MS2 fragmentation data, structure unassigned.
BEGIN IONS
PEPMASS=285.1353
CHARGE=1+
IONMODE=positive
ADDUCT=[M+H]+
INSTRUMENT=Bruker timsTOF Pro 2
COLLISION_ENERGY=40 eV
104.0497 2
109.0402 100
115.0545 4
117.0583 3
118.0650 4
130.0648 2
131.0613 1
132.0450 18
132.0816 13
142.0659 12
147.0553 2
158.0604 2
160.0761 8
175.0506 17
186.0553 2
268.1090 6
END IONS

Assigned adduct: [M+H]+. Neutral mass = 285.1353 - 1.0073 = 284.1280 Da.
Neutral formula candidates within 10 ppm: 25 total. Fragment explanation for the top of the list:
C15H16N4O2 +2.5 ppm, 100%
C10H17ClN8 +5.5 ppm, 94%
C8H13FN10O +7.9 ppm, 100%
Result: C15H16N4O2 (+2.5 ppm, RDBE 10). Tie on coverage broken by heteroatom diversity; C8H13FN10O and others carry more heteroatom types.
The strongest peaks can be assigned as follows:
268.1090 C15H14N3O2+, loss of ammonia (H3N)
175.0506 C9H7N2O2+, loss of C6H10N2
160.0761 C10H10NO+, loss of C5H7N3O
142.0659 C10H8N+, loss of C5H9N3O2
132.0816 C9H10N+, loss of C6H7N3O2
132.0450 C8H6NO+, loss of C7H11N3O
109.0402 C5H5N2O+, loss of C10H12N2O
Give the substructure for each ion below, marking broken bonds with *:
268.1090 *C(=O)c1ccc2c(c1)CCCN2C(=O)c1ccnn1C
132.0816 *c1ccc2c(c1)CCCN2*
132.0450 *Cc1cc(C(N)=O)ccc1*
109.0402 *C(=O)c1ccnn1C
Solution: 1-(1-methyl-1H-pyrazole-5-carbonyl)-1,2,3,4-tetrahydroquinoline-6-carboxamide (C15H16N4O2), SMILES Cn1nccc1C(=O)N1CCCc2cc(C(N)=O)ccc21.
